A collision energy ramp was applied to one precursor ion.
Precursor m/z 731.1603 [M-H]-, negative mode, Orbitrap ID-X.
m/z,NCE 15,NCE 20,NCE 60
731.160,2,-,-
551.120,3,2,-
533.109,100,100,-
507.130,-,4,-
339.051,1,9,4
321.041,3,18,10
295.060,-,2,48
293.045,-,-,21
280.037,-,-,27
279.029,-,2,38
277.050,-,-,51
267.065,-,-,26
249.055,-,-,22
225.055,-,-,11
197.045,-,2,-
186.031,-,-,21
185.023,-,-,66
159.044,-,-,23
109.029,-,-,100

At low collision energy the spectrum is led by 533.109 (C28H21O11-); at high energy, 109.029 (C6H5O2-) takes over.
Assigned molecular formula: C37H32O16. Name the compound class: Phenylpropanoids and polyketides / 2-arylbenzofuran flavonoids. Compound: 9''-Methyl salvianolate B. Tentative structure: COC(=O)C(Cc1ccc(O)c(O)c1)OC(=O)C1c2c(C=CC(=O)OC(Cc3ccc(O)c(O)c3)C(=O)O)ccc(O)c2OC1c1ccc(O)c(O)c1.
